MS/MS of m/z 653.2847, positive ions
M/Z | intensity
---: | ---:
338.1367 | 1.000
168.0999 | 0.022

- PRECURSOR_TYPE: [2M+Na]+
- Molecular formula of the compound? C18H21NO4
- Identify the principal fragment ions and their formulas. 338.1367 C18H21NNaO4+
- Key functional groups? amide; phenol; alcohol; methoxy; benzene ring; piperidine
- Please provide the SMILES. COCC1(O)CCN(C(=O)c2cc3ccccc3cc2O)CC1
- Putative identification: 1-(3-hydroxynaphthalene-2-carbonyl)-4-(methoxymethyl)piperidin-4-ol
- Instrument: Bruker timsTOF Pro 2
- CE: 40 eV
- Collision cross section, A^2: 261.5
